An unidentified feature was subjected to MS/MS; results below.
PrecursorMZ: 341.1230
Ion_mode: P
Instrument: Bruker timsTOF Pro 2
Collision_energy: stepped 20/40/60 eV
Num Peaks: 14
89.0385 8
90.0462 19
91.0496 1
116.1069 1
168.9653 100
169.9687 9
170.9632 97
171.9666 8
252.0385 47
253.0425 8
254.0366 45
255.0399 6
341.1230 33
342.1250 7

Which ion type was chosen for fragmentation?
[M+H]+
Peak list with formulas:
252.0385 C12H15BrN+, 168.9653 C7H6Br+, 90.0462 C7H6+
Chemical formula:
C16H25BrN2O
How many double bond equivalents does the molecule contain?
5
Structural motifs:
alcohol; secondary amine; tertiary amine; benzene ring; piperidine; aryl bromide
Please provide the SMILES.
CCC(CO)NC1CCN(Cc2ccccc2Br)CC1
Identified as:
2-({1-[(2-bromophenyl)methyl]piperidin-4-yl}amino)butan-1-ol
